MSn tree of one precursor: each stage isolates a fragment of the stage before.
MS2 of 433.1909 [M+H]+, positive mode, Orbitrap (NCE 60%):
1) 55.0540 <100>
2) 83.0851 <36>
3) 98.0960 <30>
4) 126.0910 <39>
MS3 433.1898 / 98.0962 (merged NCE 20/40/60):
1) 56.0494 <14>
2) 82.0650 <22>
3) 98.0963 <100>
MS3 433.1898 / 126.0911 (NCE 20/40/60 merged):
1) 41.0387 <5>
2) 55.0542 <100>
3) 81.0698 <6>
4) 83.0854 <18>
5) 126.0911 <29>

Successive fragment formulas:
C21H29N4O4S+, minus C15H17N3O4S gives C6H12N+
C21H29N4O4S+, minus C14H17N3O3S gives C7H12NO+
{"formula": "C21H28N4O4S", "smiles": "CC1CCN(S(=O)(=O)c2ccc(-c3nnc(C(=O)N4CCCCCC4)o3)cc2)CC1", "name": "1-(5-{4-[(4-METHYLPIPERIDIN-1-YL)SULFONYL]PHENYL}-1,3,4-OXADIAZOLE-2-CARBONYL)AZEPANE"}
